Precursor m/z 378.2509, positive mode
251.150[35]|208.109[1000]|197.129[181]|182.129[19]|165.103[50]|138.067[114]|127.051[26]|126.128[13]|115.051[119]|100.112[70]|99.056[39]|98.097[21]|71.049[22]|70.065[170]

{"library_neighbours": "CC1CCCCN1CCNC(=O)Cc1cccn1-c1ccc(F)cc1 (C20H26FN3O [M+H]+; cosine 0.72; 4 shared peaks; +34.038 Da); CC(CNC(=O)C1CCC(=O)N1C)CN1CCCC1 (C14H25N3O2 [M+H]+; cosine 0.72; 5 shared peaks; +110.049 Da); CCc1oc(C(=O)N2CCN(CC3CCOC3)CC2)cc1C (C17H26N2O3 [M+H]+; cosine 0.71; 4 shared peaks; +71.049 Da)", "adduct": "[M+H]+", "candidate_formulas": "C18H36ClN3O3 (-2.4 ppm), C19H31N5O3 (+2.5 ppm), C17H33F2N5S (+3.0 ppm), C13H32N9O2P (+5.2 ppm), C24H31N3O (-8.2 ppm); 20 CHNOPSFCl formulas within 10 ppm", "formula": "C19H31N5O3", "groups": "amide; urea; piperidine; pyrrolidine", "smiles": "C(=O)(C(C)NC(=O)N1CCCC1c1noc(C(C)C)n1)N1CCCCC1C", "instrument": "Bruker timsTOF Pro 2", "collision_energy": "40 eV", "ccs": "195.4"}
